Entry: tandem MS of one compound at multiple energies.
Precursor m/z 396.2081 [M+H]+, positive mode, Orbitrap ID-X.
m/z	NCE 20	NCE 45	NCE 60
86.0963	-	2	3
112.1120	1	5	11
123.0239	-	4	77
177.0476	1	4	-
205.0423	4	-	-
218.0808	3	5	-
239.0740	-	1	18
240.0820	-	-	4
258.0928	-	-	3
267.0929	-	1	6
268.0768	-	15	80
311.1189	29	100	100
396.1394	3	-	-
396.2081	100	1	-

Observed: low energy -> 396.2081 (C23H27FN3O2+) base peak; high energy -> 311.1189 (C18H16FN2O2+) base peak.
Assigned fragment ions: 311.1189 C18H16FN2O2+, 268.0768 C16H11FNO2+, 239.0740 C15H10FNO+, 123.0239 C7H4FO+, 112.1120 C7H14N+. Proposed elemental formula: C23H26FN3O2. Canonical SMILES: O=C(NCCN1CCCCC1)c1ccc2c(c1)N(C(=O)c1ccc(F)cc1)CC2.
